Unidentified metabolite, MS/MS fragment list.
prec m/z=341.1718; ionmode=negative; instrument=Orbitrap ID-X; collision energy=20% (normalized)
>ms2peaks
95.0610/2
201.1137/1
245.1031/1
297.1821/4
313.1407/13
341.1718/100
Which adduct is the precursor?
[M-H]-
Precursor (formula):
C17H21N6O2-
Major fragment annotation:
313.1407 C15H17N6O2-; 297.1821 C16H21N6-
Which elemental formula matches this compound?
C17H22N6O2
Structural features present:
carboxylic acid, pyridine, imidazole, pyrazole
Connectivity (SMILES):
CCn1c(NCCCn2nc(C)cc2C)nc2cc(C(=O)O)cnc21
